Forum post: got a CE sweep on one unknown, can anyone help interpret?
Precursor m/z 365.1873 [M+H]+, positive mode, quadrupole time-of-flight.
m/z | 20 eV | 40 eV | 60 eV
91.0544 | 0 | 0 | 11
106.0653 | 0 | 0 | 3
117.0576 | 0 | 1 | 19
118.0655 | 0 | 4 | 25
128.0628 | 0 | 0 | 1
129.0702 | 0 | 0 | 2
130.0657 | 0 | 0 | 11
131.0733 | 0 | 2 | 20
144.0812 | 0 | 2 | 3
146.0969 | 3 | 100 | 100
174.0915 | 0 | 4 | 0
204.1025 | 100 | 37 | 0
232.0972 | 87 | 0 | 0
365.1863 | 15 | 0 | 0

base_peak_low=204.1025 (C12H14NO2+); base_peak_high=146.0969 (C10H12N+)
Fragments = 232.0972 C13H14NO3+; 204.1025 C12H14NO2+; 146.0969 C10H12N+; 131.0733 C9H9N+; 130.0657 C9H8N+; 118.0655 C8H8N+; 117.0576 C8H7N+; 91.0544 C7H7+
Formula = C22H24N2O3
Smiles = CC1CN(C(=O)COCC(=O)N2CC(C)c3ccccc32)c2ccccc21
Name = 1-(3-methyl-2,3-dihydro-1H-indol-1-yl)-2-[2-(3-methyl-2,3-dihydro-1H-indol-1-yl)-2-oxoethoxy]ethan-1-one
